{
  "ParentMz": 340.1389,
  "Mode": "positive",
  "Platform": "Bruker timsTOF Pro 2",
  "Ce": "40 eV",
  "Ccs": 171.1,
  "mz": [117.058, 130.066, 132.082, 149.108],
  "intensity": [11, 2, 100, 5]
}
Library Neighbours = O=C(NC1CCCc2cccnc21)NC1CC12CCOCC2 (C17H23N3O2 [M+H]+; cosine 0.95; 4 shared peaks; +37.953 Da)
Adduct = [M+H]+
Candidate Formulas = C15H16F3N5O (+2.7 ppm), C9H18F5N5O3 (-4.0 ppm), C16H25Cl2F2N (-4.7 ppm), C12H22F5NO2S (+7.3 ppm); 48 CHNOPSFCl formulas within 10 ppm
Formula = C15H16F3N5O
Precursor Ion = C15H17F3N5O+
Smiles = Cn1cc(NC(=O)NC2CCCc3cccnc32)c(C(F)(F)F)n1
